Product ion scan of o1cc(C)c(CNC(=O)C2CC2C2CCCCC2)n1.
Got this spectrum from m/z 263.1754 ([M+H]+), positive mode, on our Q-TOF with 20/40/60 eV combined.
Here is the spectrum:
91.0547=100% [C7H7+]
133.1016=84% [C10H13+]
105.0703=30% [C8H9+]
151.1123=29% [C10H15O+]
79.0547=21% [C6H7+]
81.0705=17% [C6H9+]
107.0860=16% [C8H11+]
67.0549=16% [C5H7+]
